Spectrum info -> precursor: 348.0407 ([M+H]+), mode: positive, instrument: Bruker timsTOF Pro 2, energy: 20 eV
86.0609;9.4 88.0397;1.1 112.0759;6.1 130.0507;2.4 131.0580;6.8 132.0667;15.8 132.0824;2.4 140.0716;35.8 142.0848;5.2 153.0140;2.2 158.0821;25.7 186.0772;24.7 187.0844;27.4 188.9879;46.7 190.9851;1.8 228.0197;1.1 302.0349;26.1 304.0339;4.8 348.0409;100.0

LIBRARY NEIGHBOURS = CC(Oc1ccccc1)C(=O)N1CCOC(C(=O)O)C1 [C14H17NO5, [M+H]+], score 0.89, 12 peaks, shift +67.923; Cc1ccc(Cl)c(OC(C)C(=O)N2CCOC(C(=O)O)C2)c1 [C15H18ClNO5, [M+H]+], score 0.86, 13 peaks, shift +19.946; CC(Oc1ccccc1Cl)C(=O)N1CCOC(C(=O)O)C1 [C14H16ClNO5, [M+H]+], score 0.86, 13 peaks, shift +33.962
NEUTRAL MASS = 347.0327
FORMULA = C14H15Cl2NO5
SMILES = CC(Oc1cccc(Cl)c1Cl)C(=O)N1CCOC(C(=O)O)C1
